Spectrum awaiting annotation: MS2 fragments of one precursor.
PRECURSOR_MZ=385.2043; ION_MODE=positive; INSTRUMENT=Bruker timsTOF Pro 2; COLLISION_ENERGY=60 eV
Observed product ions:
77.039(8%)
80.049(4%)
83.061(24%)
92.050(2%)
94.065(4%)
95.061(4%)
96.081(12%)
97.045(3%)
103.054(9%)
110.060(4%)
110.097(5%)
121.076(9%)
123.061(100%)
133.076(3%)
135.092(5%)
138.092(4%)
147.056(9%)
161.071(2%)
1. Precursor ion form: [M+H]+
2. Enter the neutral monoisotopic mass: 384.1962
3. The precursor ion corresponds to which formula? C21H26FN4O2+
4. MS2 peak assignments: 147.056 C8H7N2O+; 135.092 C8H11N2+; 123.061 C8H8F+; 121.076 C7H9N2+; 103.054 C8H7+; 96.081 C6H10N+; 83.061 C4H7N2+; 77.039 C6H5+
5. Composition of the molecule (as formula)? C21H25FN4O2
6. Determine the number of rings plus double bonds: 11
7. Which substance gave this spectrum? 1-cyclopropyl-N-[(4-fluoro-3-methylphenyl)methyl]-2-(1-methyl-1H-pyrazol-5-yl)-6-oxopiperidine-3-carboxamide
8. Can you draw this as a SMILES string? Cc1cc(CNC(=O)C2CCC(=O)N(C3CC3)C2c2ccnn2C)ccc1F
